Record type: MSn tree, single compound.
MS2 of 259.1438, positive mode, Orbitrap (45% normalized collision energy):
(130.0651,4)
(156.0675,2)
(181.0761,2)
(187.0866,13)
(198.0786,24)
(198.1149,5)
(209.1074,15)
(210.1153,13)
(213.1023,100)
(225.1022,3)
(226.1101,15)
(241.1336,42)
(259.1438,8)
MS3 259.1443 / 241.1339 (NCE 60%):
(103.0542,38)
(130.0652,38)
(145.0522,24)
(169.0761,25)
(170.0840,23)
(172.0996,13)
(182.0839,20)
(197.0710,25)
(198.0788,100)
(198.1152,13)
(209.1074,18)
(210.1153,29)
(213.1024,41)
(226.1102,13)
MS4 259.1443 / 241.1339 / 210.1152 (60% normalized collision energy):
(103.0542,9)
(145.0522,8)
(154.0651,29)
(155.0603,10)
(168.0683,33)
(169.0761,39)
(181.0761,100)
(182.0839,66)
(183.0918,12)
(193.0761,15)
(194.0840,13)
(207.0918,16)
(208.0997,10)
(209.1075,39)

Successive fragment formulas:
C15H19N2O2+, minus H2O gives C15H17N2O+, minus CH3O gives C14H14N2+
1. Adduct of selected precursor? [M+H]+
2. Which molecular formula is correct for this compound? C15H18N2O2
3. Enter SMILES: COc1cccc2c(N3CCCC(O)C3)nccc12
